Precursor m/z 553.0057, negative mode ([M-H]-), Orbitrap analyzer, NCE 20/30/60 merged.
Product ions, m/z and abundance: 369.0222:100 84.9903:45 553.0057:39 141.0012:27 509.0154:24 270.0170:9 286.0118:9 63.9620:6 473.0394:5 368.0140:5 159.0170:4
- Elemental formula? C21H13ClF6N2O5S
- Does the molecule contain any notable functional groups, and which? carboxylic acid; aniline nitrogen; sulfonamide; benzene ring; pyridine; trifluoromethyl; aryl chloride
- Structure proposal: c1(C(F)(F)F)cnc(N(Cc2ccc(OC(F)(F)F)cc2)S(=O)(=O)c2ccc(C(=O)O)cc2)c(Cl)c1
